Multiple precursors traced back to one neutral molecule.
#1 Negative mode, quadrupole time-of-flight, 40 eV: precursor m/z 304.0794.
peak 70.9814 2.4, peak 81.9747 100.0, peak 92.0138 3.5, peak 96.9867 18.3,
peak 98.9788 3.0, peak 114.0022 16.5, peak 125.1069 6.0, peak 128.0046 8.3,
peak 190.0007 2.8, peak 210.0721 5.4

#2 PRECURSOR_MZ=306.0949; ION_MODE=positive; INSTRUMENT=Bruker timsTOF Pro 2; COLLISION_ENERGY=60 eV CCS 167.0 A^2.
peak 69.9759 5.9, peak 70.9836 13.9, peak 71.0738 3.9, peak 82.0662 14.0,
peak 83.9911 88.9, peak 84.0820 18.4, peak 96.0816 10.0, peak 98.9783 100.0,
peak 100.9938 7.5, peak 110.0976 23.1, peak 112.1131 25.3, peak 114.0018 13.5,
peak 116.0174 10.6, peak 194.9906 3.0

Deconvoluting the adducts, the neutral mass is 305.0867 from 304.0794 as [M-H]-; 305.0876 from 306.0949 as [M+H]+.
{"formula": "C11H19N3O3S2", "fragments": "from the [M+H]+ precursor, 112.1131 C7H14N+, 110.0976 C7H12N+, 98.9783 C3HNOS+, 84.0820 C5H10N+, 83.9911 C3H2NS+", "name": "N-[(1S,2S)-2-(dimethylamino)cyclopentyl]-3-methoxy-1,2-thiazole-5-sulfonamide", "smiles": "S(=O)(=O)(NC1CCCC1N(C)C)c1cc(OC)ns1"}
